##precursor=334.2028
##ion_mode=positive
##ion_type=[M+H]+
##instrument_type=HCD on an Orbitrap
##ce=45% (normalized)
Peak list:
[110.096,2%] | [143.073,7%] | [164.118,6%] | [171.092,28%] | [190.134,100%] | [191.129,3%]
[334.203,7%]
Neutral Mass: 333.1953
Precursor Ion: C20H24N5+
Fragments: 190.134 C11H16N3+, 171.092 C11H11N2+, 164.118 C9H14N3+
Formula: C20H23N5
Rdbe: 12
Groups: aniline nitrogen, benzene ring, pyridine, piperazine, pyrimidine
Smiles: Cc1c(C)nc(C)nc1N1CCN(c2ccnc3ccccc23)CC1
